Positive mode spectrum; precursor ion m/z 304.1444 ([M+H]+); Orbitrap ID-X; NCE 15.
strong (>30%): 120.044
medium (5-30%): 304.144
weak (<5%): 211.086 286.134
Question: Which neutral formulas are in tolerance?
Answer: C19H17N3O (-0.1 ppm), C8H22FN5O4S (-1.7 ppm), C9H23FN3O5P (+3.9 ppm); 15 CHNOPSFCl formulas within 5 ppm
Question: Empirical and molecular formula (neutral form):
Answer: C19H17N3O
Question: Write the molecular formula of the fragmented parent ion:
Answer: C19H18N3O+
Question: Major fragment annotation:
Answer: 120.044 C7H6NO+
Question: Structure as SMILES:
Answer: Nc1ccccc1C(=O)Nc1ccc(Nc2ccccc2)cc1
